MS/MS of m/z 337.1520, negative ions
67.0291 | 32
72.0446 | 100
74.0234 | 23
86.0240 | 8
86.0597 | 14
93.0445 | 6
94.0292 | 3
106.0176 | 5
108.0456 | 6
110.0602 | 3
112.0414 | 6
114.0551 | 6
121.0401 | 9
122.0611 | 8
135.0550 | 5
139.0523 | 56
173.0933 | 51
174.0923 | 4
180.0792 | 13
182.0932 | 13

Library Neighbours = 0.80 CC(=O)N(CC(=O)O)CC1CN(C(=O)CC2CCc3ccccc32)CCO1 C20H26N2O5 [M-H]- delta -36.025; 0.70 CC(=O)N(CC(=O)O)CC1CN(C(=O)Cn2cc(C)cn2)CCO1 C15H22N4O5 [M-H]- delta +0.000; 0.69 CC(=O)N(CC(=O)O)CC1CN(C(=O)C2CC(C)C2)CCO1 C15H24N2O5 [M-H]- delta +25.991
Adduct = [M-H]-
Candidate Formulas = C21H20F2N2 (-0.5 ppm), C15H22N4O5 (+0.8 ppm), C10H23ClF4N6 (-4.8 ppm), C15H27FO5S (+8.7 ppm), C17H26ClF3O (-9.3 ppm); 46 CHNOPSFCl formulas within 10 ppm
Formula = C15H22N4O5
Precursor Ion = C15H21N4O5-
Fragments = 173.0933 C7H13N2O3-; 139.0523 C6H7N2O2-; 74.0234 C2H4NO2-; 72.0446 C3H6NO-; 67.0291 C3H3N2-
Smiles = CC(=O)N(CC(=O)O)CC1CN(C(=O)C(C)n2cccn2)CCO1
Name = 2-[N-({4-[2-(1H-pyrazol-1-yl)propanoyl]morpholin-2-yl}methyl)acetamido]acetic acid
Instrument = Bruker timsTOF Pro 2
Collision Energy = 60 eV
Ccs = 186.8
